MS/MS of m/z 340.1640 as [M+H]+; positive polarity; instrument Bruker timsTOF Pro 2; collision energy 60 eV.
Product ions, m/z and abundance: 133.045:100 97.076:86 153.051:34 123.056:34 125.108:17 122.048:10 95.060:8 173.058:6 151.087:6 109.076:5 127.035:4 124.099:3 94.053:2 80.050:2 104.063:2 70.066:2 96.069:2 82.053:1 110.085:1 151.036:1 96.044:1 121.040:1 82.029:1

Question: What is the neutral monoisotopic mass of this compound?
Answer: 339.1558
Question: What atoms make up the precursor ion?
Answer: C17H21F3N3O+
Question: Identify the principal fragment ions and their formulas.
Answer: 173.058 C9H8F3+; 153.051 C9H7F2+; 151.087 C8H11N2O+; 125.108 C7H13N2+; 123.056 C6H7N2O+; 122.048 C6H6N2O+; 97.076 C5H9N2+; 95.060 C5H7N2+
Question: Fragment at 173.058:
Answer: C9H8F3+
Question: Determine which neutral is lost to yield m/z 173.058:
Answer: C8H13N3O
Question: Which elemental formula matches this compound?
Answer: C17H20F3N3O
Question: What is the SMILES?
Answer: CCn1nc(C)c(C(=O)NC(C)c2ccc(C(F)(F)F)cc2)c1C
Question: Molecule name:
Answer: 1-ethyl-3,5-dimethyl-N-{1-[4-(trifluoromethyl)phenyl]ethyl}-1H-pyrazole-4-carboxamide
